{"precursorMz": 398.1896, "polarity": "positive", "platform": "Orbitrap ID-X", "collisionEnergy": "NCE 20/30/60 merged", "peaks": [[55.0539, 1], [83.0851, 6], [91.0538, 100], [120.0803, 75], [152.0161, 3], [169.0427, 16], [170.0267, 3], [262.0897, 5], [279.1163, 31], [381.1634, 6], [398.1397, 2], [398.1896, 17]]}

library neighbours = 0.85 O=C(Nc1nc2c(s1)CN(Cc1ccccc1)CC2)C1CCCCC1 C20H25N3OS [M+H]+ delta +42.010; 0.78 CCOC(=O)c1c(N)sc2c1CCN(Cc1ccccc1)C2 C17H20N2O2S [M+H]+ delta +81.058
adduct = [M+H]+
candidate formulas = C22H27N3O2S (-0.2 ppm), C21H29ClFNO3 (+0.8 ppm), C11H24FN9O6 (-2.6 ppm), C24H28ClNO2 (+3.7 ppm); 44 CHNOPSFCl formulas within 5 ppm
formula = C22H27N3O2S
diagnostic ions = 91.0538 = benzyl/tropylium
smiles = NC(=O)c1c(NC(=O)C2CCCCC2)sc2c1CCN(Cc1ccccc1)C2
